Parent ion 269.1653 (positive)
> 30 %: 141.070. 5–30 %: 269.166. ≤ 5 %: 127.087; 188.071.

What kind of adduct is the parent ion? [M+H]+. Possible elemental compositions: C9H22ClFN6 (+0.6 ppm), C17H20N2O (+1.7 ppm), C9H24N4O3S (+4.1 ppm); 14 CHNOPSFCl formulas within 10 ppm. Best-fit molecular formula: C17H20N2O. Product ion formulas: 141.070 C11H9+, 127.087 C6H11N2O+. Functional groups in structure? amide, tertiary amine, benzene ring, pyrrolidine. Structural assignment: CC1CN(Cc2cccc3ccccc23)CC1C(N)=O. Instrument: Bruker timsTOF Pro 2. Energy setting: 20 eV. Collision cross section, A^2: 162.7.
